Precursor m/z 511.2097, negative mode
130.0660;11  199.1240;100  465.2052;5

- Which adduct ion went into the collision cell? [M+HCOO]-
- Formula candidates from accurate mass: C27H26N6O2 (-0.5 ppm), C13H29F3N8O7 (+0.8 ppm), C32H28F2O (+1.4 ppm); 108 CHNOPSFCl formulas within 5 ppm
- Give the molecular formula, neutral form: C27H26N6O2
- Annotated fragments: 465.2052 C27H25N6O2-, 199.1240 C13H15N2-, 130.0660 C9H8N-
- Which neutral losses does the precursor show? CH2O2 (formic acid from the adduct) to 465.2052
- Substructure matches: urea, benzene ring, pyridine, indole, piperidine
- Give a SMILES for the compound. O=C(Nc1cccc(Cn2nc3ccccn3c2=O)c1)N1CCCC(c2cc3ccccc3[nH]2)C1
- Which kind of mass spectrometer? Orbitrap ID-X
- Collision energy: merged NCE 15/20/60
